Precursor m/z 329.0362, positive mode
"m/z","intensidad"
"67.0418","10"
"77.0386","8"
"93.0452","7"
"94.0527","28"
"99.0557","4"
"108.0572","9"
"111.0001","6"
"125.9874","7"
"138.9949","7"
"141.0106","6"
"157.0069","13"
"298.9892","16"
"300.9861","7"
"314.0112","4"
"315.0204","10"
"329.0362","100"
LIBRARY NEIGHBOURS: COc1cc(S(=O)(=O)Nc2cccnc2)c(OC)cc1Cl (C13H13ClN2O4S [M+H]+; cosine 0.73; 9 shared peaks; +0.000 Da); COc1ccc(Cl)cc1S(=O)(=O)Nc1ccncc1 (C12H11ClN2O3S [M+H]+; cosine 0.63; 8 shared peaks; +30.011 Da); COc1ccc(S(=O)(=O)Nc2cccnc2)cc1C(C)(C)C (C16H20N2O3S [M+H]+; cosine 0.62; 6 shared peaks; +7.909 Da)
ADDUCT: [M+H]+
CANDIDATE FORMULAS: C20H9O3P (0.0 ppm), C10H7F2N6O3P (+1.2 ppm), C13H13ClN2O4S (+1.4 ppm), C10H11ClF6O3 (-3.6 ppm); 112 CHNOPSFCl formulas within 10 ppm
FORMULA: C13H13ClN2O4S
GROUPS: methoxy, sulfonamide, benzene ring, pyridine, aryl chloride
SMILES: COc1cc(S(=O)(=O)Nc2ccncc2)c(OC)cc1Cl
INSTRUMENT: Bruker timsTOF Pro 2
COLLISION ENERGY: stepped 20/40/60 eV
CCS: 175.9
